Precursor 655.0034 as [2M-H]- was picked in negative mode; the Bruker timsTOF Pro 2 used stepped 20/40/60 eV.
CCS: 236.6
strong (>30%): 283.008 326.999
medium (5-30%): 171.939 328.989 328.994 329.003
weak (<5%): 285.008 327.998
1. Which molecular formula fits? C12H13BrN2O4
2. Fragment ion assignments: 326.999 C12H12BrN2O4-, 283.008 C11H12BrN2O2-, 171.939 C5H3BrNO-
3. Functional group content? carboxylic acid; amide; pyridine; pyrrolidine; aryl bromide
4. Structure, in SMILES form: CC1(C(=O)O)CCN(C(=O)c2c[nH]c(=O)c(Br)c2)C1
